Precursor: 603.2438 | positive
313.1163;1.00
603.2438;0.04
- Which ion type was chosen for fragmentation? [2M+Na]+
- Molecular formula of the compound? C15H18N2O4
- MS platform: Bruker timsTOF Pro 2
- CE: 20 eV
- Collision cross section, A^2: 246.3
